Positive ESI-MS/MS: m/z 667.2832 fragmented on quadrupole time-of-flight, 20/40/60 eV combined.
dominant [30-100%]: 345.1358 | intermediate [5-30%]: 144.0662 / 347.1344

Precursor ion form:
[2M+Na]+
Elemental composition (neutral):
C15H22N4O2S
Major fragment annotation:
345.1358 C15H22N4NaO2S+
